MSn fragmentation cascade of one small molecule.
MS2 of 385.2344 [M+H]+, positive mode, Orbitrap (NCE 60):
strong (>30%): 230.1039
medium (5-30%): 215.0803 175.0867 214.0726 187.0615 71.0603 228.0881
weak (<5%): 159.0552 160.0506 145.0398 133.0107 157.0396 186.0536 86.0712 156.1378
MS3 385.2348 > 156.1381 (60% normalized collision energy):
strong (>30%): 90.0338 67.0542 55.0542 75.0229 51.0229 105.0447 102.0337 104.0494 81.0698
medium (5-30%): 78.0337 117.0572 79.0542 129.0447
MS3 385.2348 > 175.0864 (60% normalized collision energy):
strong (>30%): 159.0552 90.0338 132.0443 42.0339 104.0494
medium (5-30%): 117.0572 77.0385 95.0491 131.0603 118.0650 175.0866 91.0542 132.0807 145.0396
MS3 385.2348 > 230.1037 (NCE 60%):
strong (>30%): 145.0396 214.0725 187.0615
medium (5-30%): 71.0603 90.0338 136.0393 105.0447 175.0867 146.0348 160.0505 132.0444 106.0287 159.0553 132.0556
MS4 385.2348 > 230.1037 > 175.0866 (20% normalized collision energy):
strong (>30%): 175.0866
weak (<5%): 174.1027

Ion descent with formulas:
C20H29N6O2+ -(C11H11N5O)-> C9H18NO+
C20H29N6O2+ -(C10H18N4O)-> C10H11N2O+
C20H29N6O2+ -(C9H17NO)-> C11H12N5O+ -(CHN3)-> C10H11N2O+
Which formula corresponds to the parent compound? C20H28N6O2
Which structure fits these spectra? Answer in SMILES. C1C(C2CCOCC2)CCN1C(=O)Nc1cccc(-n2cnc(N(C)C)n2)c1
